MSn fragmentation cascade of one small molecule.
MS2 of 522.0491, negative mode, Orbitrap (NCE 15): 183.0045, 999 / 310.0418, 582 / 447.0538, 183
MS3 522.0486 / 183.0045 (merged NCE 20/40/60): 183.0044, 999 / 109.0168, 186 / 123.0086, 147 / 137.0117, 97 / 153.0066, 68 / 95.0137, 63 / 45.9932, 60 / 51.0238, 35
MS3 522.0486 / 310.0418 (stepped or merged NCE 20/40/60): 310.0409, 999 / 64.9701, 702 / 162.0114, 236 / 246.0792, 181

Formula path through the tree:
C20H17ClN5O8S-, minus C7H4N2O6 gives C13H13ClN3O2S-
Adduct: [M+HCOO]-
Formula: C19H16ClN5O6S
Name: VR23
Smiles: O=[N+]([O-])c1ccc(S(=O)(=O)N2CCN(c3ccnc4cc(Cl)ccc34)CC2)c([N+](=O)[O-])c1
